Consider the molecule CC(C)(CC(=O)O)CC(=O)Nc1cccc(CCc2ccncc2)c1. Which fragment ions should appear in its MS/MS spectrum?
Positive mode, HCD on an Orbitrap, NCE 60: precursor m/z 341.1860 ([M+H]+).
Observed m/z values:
{"ions": [[55.0541,83],[57.0697,25],[59.0490,25],[69.0696,128],[73.0645,99],[83.0489,484],[93.0570,999],[97.0645,37],[106.0649,116],[115.0751,46],[199.1230,713],[223.1228,27],[225.1024,262],[263.1542,32],[295.1810,52],[323.1758,155]]}
